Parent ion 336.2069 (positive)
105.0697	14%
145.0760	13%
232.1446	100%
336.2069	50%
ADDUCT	[M+H]+
FORMULA	C21H25N3O
RDBE	11
GROUPS	amide; benzene ring; imidazole
SMILES	CC(C)C(=O)NCCc1nc2ccccc2n1C(C)c1ccccc1
INSTRUMENT	Orbitrap ID-X
COLLISION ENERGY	NCE 20
